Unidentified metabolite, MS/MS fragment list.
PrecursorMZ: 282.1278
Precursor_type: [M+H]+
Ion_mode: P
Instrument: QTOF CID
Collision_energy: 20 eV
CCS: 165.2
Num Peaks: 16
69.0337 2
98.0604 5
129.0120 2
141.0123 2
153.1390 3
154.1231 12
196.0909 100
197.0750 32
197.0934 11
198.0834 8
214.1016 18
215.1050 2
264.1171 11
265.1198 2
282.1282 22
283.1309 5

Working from [M+H]+: M = 282.1278 - 1.0073 = 281.1205 Da.
Neutral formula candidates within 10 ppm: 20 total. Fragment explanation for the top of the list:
C13H19N3O2S +2.6 ppm, 87%
C12H21ClFNO3 +4.0 ppm, 84%
C10H17F2N3O4 +6.4 ppm, 70%
Rather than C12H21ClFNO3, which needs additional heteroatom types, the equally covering C13H19N3O2S is selected (+2.6 ppm, RDBE 6).
Fragment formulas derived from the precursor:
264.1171 C13H18N3OS+, loss of water (H2O)
214.1016 C9H16N3OS+, loss of C4H4O
197.0750 C9H13N2OS+, loss of C4H7NO
196.0909 C9H14N3S+, loss of C4H6O2
154.1231 C9H16NO+, loss of C4H4N2OS
These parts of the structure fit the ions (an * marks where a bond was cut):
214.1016 *NCC(NC(=O)c1cscn1)C(C)C
197.0750 *CC(NC(=O)c1cscn1)C(C)C
154.1231 *C(CNC(=O)C1CC1)C(C)C
All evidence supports C13H19N3O2S with the connectivity C(CNC(=O)C1CC1)(NC(=O)c1cscn1)C(C)C.
